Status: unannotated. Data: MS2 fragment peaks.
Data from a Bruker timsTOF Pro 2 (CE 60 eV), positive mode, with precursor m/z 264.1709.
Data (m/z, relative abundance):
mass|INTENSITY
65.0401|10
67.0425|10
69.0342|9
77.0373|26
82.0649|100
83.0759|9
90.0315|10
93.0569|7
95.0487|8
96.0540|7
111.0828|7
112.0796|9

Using [M+H]+, the arithmetic 264.1709 - 1.0073 gives 263.1636 Da for M.
Only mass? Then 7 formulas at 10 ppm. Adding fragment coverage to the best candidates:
C14H21N3O2 +0.9 ppm, 88%
C7H21N9S -1.7 ppm, 68%
C11H22FN3O3 -3.4 ppm, 72%
C12H26NO3P -5.3 ppm, 67%
C7H18FN9O +6.8 ppm, 71%
The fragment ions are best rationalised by C14H21N3O2 (delta +0.9 ppm, RDBE 6).
So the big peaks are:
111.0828 C7H11O+, loss of C7H11N3O
95.0487 C6H7O+, loss of C8H15N3O
93.0569 C6H7N+, loss of C8H15N2O2
82.0649 C5H8N+, loss of C9H14N2O2
77.0373 C6H5+, loss of C8H17N3O2
69.0342 C4H5O+, loss of C10H17N3O
67.0425 C4H5N+, loss of C10H17N2O2
65.0401 C5H5+, loss of C9H17N3O2
The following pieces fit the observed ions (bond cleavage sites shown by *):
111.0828 *C(=O)C1(CCC)CC1
95.0487 *CCC1(C(*)=O)CC1
69.0342 *C(=O)C1(*)CC1
65.0401 *CCC1(*)CC1
Verdict: N-[(5-cyclopropyl-1,2,4-oxadiazol-3-yl)methyl]-N-methyl-1-propylcyclopropane-1-carboxamide, formula C14H21N3O2, SMILES CCCC1(C(=O)N(C)Cc2noc(C3CC3)n2)CC1.
